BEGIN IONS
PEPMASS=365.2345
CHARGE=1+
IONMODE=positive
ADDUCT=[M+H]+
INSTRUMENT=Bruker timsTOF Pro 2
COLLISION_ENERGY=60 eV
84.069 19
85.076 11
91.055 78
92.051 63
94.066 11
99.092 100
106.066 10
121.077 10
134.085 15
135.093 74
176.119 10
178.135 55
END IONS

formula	C22H28N4O
smiles	O=C(NC(Cc1ccccc1)C1CC1)N1CCN(Cc2ccccn2)CC1
